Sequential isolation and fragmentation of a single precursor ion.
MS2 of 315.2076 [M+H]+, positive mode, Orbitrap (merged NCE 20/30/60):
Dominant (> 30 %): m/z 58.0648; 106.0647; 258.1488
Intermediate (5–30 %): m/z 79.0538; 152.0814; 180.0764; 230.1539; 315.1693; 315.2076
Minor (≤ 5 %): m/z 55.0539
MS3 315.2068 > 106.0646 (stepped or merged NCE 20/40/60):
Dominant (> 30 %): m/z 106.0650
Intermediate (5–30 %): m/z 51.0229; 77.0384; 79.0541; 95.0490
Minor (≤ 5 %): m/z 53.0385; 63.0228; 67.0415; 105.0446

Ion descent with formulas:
C19H27N2O2+ -(C12H19NO2)-> C7H8N+
Question: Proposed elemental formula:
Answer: C19H26N2O2
Question: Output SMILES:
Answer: O=C(CCC1CCCC1)Nc1ccc(CC(=O)NC2CC2)cc1
